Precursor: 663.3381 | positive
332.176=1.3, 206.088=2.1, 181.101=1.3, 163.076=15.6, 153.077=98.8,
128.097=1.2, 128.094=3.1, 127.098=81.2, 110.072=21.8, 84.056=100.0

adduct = [2M+H]+
formula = C16H21N5O3
precursor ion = C32H43N10O6+
fragments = 163.076 C10H11O2+, 153.077 C6H9N4O+, 128.094 C4H10N5+, 127.098 C5H11N4+, 110.072 C5H8N3+, 84.056 C3H6N3+
groups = urea; benzene ring
smiles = CC(NC(=O)NCCc1ccc2c(c1)OCCO2)c1nncn1C
name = 1-[2-(2,3-dihydro-1,4-benzodioxin-6-yl)ethyl]-3-[1-(4-methyl-4H-1,2,4-triazol-3-yl)ethyl]urea
instrument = Bruker timsTOF Pro 2
collision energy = 60 eV
ccs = 242.1
